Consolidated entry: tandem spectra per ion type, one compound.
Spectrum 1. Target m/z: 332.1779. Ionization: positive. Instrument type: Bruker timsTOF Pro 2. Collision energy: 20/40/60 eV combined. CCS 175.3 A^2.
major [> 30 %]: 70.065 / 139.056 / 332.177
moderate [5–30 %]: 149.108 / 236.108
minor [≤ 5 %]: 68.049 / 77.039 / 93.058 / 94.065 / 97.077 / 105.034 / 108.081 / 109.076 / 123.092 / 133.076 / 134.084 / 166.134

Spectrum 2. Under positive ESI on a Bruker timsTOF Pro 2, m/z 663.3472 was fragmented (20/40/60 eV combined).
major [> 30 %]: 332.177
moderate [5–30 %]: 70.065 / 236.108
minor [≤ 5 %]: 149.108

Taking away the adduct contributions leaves 331.1706 from 332.1779 as [M+H]+, 331.1700 from 663.3472 as [2M+H]+.
- Which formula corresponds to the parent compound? C18H22FN3O2
- Which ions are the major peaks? from the [M+H]+ precursor, 236.108 C13H15FNO2+, 149.108 C9H13N2+, 139.056 C8H8FO+, 109.076 C6H9N2+, 70.065 C4H8N+
- 2D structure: COc1ccc(CC(=O)N2CCCC2c2c(C)n[nH]c2C)cc1F
